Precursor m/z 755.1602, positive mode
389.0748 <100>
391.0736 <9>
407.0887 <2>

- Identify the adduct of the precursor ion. [2M+Na]+
- Computed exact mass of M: 366.0850
- Assigned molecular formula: C17H16F2N2O3S
- Instrument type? Bruker timsTOF Pro 2
- CE: 40 eV
- Collision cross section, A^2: 241.5
